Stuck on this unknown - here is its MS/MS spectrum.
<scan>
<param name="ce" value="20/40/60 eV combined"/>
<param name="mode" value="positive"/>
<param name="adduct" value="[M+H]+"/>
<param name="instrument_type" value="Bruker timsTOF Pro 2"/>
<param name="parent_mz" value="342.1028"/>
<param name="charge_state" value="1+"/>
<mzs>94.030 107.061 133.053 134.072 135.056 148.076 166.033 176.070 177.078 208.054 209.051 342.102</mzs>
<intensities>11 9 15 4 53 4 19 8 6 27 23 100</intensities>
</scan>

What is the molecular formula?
C16H15N5O2S
Structure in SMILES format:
c1(OC)ccc(-c2nsc(NC(=O)c3cnc(C)nc3C)n2)cc1
